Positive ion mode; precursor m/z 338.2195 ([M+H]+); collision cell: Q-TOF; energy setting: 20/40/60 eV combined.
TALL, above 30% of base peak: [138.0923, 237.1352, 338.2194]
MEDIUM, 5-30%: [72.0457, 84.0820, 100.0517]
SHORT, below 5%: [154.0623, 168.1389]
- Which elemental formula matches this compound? C16H27N5O3
- SMILES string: COC1CCN(C2CCCC2NC(=O)CCn2ncn(C)c2=O)C1
